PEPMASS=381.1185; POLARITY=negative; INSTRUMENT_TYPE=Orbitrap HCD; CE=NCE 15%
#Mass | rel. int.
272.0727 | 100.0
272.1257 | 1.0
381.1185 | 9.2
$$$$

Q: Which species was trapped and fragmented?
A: [M-H]-
Q: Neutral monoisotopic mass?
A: 382.1264
Q: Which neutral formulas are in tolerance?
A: C18H21F2N2O3P (0.0 ppm), C20H19FN4OS (-1.5 ppm), C11H22N6O7S (-3.4 ppm); 66 CHNOPSFCl formulas within 5 ppm
Q: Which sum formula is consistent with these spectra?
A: C20H19FN4OS
Q: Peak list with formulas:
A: 272.0727 C13H12N4OS-
Q: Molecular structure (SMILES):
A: COCCn1c(SCc2ccccc2F)nnc1-c1c[nH]c2ccccc12
